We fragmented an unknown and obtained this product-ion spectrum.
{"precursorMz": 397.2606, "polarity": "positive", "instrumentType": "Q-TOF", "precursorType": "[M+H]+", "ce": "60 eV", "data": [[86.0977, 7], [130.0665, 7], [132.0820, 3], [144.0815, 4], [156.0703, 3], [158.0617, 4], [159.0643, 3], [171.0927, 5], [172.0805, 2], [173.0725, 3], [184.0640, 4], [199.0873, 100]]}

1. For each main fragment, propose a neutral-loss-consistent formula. 199.0873 C12H11N2O+; 171.0927 C11H11N2+; 86.0977 C5H12N+
2. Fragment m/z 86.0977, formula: C5H12N+
3. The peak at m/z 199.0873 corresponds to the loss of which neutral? C11H22N2O
4. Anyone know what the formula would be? C23H32N4O2
5. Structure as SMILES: Cc1ccccc1-n1ncc(C(=O)NCC2(N3CCCCC3)CCOCC2)c1C
